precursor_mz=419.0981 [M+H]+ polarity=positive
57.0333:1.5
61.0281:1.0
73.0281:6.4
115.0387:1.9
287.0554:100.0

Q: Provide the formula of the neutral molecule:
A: C20H18O10
Q: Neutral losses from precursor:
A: C5H8O4 (an anhydropentose) to 287.0554
Q: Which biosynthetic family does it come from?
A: Shikimates and Phenylpropanoids > Flavonoids
Q: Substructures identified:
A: phenol; alcohol; glycoside; benzene ring
Q: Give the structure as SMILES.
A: O=c1c(OC2OCC(O)C(O)C2O)c(-c2ccc(O)cc2)oc2cc(O)cc(O)c12
Q: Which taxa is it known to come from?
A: Rosa gallica, Rosa chinensis
Q: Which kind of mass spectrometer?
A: Orbitrap ID-X
Q: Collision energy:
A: NCE 15
